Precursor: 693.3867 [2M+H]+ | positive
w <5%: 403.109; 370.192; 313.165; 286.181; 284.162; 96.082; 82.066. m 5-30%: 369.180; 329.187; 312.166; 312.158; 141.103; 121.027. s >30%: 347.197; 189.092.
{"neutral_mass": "346.1893", "formula": "C19H26N2O4", "precursor_ion": "C38H53N4O8+", "fragments": "347.197 C19H27N2O4+, 329.187 C19H25N2O3+, 312.158 C19H22NO3+, 189.092 C12H13O2+, 141.103 C7H13N2O+", "smiles": "NC(=O)CC1(O)CCCN(C(=O)c2cccc(OC3CCCC3)c2)C1", "instrument": "Bruker timsTOF Pro 2", "collision_energy": "20/40/60 eV combined", "ccs": "259.2"}
